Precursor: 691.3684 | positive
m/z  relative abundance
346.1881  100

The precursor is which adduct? [2M+H]+
What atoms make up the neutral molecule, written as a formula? C17H23N5O3
Instrument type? Bruker timsTOF Pro 2
Collision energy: 20 eV
Collision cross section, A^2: 272.3
